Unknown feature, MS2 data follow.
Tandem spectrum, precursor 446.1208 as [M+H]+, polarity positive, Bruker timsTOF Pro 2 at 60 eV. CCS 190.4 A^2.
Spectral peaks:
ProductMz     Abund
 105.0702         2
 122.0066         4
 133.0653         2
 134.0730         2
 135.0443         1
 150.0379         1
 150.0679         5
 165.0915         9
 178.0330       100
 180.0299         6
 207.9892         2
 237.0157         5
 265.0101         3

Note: [M+H]+ assumed; M = 446.1208 - 1.0073 = 445.1135 Da.
Formula: C21H23N3O4S2, +1.2 ppm, RDBE 12 (one of 265 candidates at 10 ppm).
Key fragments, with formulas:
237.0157 C10H9N2OS2+, loss of C11H15NO3
165.0915 C10H13O2+, loss of C11H11N3O2S2
In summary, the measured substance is COc1ccc(CCNC(=O)CSc2nc3sc4c(c3c(=O)[nH]2)CCC4)cc1OC, of composition C21H23N3O4S2.
Closely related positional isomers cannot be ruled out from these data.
